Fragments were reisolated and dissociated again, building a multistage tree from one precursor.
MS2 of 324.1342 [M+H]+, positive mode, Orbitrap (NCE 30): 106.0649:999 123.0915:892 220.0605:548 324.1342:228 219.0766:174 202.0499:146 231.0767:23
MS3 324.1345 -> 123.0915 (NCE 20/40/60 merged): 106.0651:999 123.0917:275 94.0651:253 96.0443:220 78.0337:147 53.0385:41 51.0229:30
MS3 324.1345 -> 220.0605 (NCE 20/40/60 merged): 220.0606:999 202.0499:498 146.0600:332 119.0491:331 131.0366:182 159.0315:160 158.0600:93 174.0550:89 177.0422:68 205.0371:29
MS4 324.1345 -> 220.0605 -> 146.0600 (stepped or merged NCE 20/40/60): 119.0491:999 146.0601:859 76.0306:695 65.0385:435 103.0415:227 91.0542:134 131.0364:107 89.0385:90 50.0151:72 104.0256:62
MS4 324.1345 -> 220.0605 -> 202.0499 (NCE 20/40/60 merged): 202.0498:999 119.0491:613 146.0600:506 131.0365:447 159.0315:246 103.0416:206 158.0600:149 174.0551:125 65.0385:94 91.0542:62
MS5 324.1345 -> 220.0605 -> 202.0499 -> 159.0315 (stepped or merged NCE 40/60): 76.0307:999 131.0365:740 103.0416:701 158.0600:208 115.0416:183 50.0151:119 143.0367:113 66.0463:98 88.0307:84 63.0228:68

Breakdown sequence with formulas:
C18H18N3O3+ -(C11H7NO3)-> C7H11N2+
FORMULA: C18H17N3O3
SMILES: COc1ccc2c(=O)c(C(=O)NCCc3ccccn3)c[nH]c2c1
